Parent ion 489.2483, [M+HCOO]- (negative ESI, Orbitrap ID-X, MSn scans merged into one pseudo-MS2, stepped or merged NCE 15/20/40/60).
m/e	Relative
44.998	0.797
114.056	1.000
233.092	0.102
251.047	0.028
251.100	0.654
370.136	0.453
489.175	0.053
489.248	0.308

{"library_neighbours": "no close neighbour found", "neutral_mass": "444.2512", "formula": "C26H36O6", "fragments": "44.998 CHO2-", "rdbe": "9", "class": "Steroids and steroid derivatives / Steroid lactones", "np_class": "Terpenoids > Steroids > Bufadienolides", "smiles": "CC(=O)OC1CC2(O)C3CCC4CC(O)CCC4(C)C3CCC2(C)C1c1ccc(=O)oc1", "name": "Bufotalin", "main_genus": "Bufo"}
